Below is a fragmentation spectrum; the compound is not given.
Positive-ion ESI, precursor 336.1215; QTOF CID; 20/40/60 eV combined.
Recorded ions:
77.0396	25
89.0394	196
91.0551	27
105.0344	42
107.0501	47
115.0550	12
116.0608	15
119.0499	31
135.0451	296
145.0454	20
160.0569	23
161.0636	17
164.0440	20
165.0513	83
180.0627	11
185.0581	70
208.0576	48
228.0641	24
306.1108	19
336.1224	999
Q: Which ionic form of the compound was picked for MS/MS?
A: [M+H]+
Q: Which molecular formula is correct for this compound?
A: C18H16F3NO2
Q: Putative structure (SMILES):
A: c1ccc(CO)cc1C(=O)N1CCc2c(cccc2C(F)(F)F)C1
Q: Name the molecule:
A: {3-[5-(trifluoromethyl)-1,2,3,4-tetrahydroisoquinoline-2-carbonyl]phenyl}methanol
